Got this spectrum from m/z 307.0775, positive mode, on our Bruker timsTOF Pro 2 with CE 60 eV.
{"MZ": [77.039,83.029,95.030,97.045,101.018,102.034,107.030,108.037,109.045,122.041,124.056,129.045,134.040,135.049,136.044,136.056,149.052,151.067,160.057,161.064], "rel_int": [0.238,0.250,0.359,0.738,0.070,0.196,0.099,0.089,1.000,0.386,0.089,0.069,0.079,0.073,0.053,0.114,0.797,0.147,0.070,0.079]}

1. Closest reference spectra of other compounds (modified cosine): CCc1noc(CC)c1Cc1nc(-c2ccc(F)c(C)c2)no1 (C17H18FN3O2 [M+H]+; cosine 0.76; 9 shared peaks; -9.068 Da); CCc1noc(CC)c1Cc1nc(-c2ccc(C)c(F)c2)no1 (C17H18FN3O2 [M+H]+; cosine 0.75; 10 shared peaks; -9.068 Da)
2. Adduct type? [M+H]+
3. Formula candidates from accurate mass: C7H14F3N4O4P (-0.8 ppm), C12H11FN6OS (+1.0 ppm), C10H21F2O2PS2 (+4.4 ppm), C9H17F2O7P (+7.3 ppm); 70 CHNOPSFCl formulas within 10 ppm
4. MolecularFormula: C12H11FN6OS
5. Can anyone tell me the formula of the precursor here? C12H12FN6OS+
6. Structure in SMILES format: Cc1ccc(-c2noc(CSc3nnnn3C)n2)cc1F
7. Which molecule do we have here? 5-({[3-(3-fluoro-4-methylphenyl)-1,2,4-oxadiazol-5-yl]methyl}sulfanyl)-1-methyl-1H-1,2,3,4-tetrazole
